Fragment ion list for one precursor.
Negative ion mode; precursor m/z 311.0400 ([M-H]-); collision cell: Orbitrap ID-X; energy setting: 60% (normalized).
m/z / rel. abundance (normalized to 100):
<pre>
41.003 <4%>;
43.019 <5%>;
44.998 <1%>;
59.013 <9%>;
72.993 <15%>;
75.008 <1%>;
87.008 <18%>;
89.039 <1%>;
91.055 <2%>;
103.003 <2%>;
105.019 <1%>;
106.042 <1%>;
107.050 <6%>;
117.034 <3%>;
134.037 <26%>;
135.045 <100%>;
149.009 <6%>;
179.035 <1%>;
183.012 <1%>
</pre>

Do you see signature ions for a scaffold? 59.013 = acetate or sugar cross-ring ion. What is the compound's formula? C13H12O9. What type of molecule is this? Phenylpropanoids and polyketides > Cinnamic acids and derivatives > Hydroxycinnamic acids and derivatives. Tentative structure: O=C(C=Cc1ccc(O)c(O)c1)OC(C(=O)O)C(O)C(=O)O. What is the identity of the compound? caftaric acid. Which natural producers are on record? Vitis vinifera, Echinacea purpurea and others.
